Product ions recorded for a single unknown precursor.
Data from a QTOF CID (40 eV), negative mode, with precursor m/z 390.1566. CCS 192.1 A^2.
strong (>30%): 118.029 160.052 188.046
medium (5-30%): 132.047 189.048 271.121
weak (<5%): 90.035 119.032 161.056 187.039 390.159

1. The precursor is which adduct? [M-H]-
2. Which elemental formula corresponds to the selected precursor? C21H20N5O3-
3. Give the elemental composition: C21H21N5O3
4. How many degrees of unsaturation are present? 14
5. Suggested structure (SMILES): c12ccnn1c(=O)c(CC(=O)N1CCC(Oc3cccc(C#N)c3)CC1)c(C)[nH]2
6. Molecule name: 3-{[1-(2-{5-methyl-7-oxo-4H,7H-pyrazolo[1,5-a]pyrimidin-6-yl}acetyl)piperidin-4-yl]oxy}benzonitrile
